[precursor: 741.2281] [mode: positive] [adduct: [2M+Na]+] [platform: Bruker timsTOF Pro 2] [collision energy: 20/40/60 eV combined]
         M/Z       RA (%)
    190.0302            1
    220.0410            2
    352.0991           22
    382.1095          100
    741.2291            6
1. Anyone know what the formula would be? C19H21NO4S
2. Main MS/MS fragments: 382.1095 C19H21NNaO4S+
3. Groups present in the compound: amide; benzene ring; thiophene
4. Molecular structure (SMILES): CC(C)(NC(=O)CC1OCCc2ccsc21)c1ccc2c(c1)OCO2
